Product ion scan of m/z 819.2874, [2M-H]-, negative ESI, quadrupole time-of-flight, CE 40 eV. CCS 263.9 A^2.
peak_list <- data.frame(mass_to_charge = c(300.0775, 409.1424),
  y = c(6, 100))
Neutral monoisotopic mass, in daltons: 410.1478. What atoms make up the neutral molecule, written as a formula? C18H18F4N6O.
